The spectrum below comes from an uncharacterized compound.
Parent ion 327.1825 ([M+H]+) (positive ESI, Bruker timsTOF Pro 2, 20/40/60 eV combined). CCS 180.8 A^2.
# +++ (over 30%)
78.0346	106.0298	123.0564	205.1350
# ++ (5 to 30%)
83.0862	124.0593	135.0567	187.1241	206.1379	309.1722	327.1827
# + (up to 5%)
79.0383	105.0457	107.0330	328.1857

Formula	C18H22N4O2
Smiles	CCCC(C)(CNC(=O)c1ccccn1)NC(=O)c1ccccn1
